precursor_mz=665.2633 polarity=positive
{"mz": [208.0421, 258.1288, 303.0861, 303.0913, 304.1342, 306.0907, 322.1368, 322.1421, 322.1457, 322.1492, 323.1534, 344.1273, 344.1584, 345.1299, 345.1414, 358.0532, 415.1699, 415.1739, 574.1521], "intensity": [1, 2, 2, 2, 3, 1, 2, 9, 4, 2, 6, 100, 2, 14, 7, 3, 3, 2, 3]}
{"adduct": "[2M+Na]+", "formula": "C17H20FNO4", "smiles": "C1(O)C(O)C=C(C(=O)NC2CC(c3ccccc3F)C2)CC1O", "name": "(3R,4S,5R)-3,4,5-trihydroxy-N-[(1r,3r)-3-(2-fluorophenyl)cyclobutyl]cyclohex-1-ene-1-carboxamide", "instrument": "Bruker timsTOF Pro 2", "collision_energy": "40 eV", "ccs": "260.5"}
